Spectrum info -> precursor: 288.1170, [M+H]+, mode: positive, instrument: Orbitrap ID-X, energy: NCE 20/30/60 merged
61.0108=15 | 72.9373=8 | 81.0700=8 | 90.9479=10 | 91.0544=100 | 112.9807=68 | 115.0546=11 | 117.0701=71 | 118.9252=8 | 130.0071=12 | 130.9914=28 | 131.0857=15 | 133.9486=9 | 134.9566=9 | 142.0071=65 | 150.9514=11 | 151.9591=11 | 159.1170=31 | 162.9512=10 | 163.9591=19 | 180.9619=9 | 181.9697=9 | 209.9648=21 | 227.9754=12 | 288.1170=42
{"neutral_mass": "287.1092", "formula": "C15H17N3OS", "smiles": "C(=O)(c1cnsn1)N1CCCC1CCc1ccccc1"}
